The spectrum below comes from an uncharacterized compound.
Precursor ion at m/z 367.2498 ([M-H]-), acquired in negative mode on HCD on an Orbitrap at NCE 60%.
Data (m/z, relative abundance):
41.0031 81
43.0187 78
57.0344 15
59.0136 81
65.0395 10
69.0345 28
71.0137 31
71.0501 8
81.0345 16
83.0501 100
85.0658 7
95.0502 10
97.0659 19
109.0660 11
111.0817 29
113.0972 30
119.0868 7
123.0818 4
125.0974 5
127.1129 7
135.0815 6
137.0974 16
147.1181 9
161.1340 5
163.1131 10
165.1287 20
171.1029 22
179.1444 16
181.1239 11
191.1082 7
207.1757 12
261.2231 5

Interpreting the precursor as [M-H]- gives M = 367.2498 + 1.0073, i.e. 368.2571 Da.
Q: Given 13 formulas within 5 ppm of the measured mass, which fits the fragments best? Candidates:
C14H36N6O3S +0.3 ppm, 76%
C22H32N4O -1.5 ppm, 79%
C21H36O5 +2.2 ppm, 100%
C19H33FN4O2 -4.6 ppm, 97%
Flag: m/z 171.1029 has no C19H33FN4O2-derived formula; C21H36O5 gives C9H15O3-.
Best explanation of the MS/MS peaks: C21H36O5 (+2.2 ppm, RDBE 4).
So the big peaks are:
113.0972 C7H13O-, loss of C14H22O4
111.0817 C7H11O-, loss of C14H24O4
83.0501 C5H7O-, loss of C16H28O4
71.0137 C3H3O2-, loss of C18H32O3
59.0136 C2H3O2-, loss of C19H32O3; acetate or sugar cross-ring ion
43.0187 C2H3O-, loss of C19H32O4
41.0031 C2HO-, loss of C19H34O4
Everything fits Carboprost, C21H36O5, SMILES CC(O)(C=CC1C(O)CC(O)C1CC=CCCCC(=O)O)CCCCC.
